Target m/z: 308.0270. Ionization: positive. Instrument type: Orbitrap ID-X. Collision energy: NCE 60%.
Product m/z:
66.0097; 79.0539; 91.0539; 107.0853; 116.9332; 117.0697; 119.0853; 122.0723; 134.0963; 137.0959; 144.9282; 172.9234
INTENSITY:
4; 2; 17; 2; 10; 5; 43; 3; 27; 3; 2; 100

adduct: [M+H]+
neutral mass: 307.0208
formula: C14H14BrNO2
fragments: 172.9234 C5H2BrO2+, 134.0963 C9H12N+, 119.0853 C9H11+, 117.0697 C9H9+, 116.9332 C3H2Br+, 66.0097 C4H2O+
rdbe: 8
name: 5-bromo-N-mesityl-2-furamide
smiles: Cc1cc(C)c(NC(=O)c2ccc(Br)o2)c(C)c1
